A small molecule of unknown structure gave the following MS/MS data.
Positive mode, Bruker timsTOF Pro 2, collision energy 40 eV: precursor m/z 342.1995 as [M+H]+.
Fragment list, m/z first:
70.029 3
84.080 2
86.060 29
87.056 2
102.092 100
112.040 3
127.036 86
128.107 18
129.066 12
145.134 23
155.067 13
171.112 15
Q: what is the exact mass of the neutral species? 341.1915
Precursor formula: C17H26F2N3O2+
Which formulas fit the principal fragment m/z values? 171.112 C8H15N2O2+, 155.067 C9H9F2+, 145.134 C7H17N2O+, 129.066 C5H9N2O2+, 128.107 C7H14NO+, 127.036 C7H5F2+, 102.092 C5H12NO+, 86.060 C4H8NO+
Assignment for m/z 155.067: C9H9F2+
The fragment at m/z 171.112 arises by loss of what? C9H11F2N
What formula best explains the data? C17H25F2N3O2
Rings/DBs: 6
Which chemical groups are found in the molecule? amide, urea, benzene ring, aryl fluoride
Which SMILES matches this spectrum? CCC(NC(=O)NC(C)CC(=O)NC(C)C)c1cc(F)ccc1F
